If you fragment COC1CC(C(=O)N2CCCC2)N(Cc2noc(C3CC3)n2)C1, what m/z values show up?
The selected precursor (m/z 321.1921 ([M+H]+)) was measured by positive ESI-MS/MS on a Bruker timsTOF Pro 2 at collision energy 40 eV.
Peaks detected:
222.125 58 C11H16N3O2+
190.098 11 C10H12N3O+
172.088 18 C10H10N3+
154.098 2 C7H12N3O+
122.072 100 C6H8N3+
114.092 3 C6H12NO+
112.076 4 C6H10NO+
95.061 9 C5H7N2+
84.081 30 C5H10N+
80.050 13 C5H6N+
CCS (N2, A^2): 176.4
